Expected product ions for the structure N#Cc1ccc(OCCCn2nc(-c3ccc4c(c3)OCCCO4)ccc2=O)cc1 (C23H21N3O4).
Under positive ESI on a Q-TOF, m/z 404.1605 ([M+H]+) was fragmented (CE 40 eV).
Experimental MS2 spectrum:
m/e | RA | Ion
171.0564 | 10 | C10H7N2O+
187.0521 | 6 | C10H7N2O2+
188.0554 | 4 | 
199.0514 | 20 | C11H7N2O2+
201.0595 | 9 | 
216.0538 | 7 | 
229.0829 | 40 | 
244.0853 | 12 | 
245.0927 | 23 | C13H13N2O3+
256.0865 | 7 | 
257.0933 | 69 | C14H13N2O3+
285.1247 | 100 | C16H17N2O3+
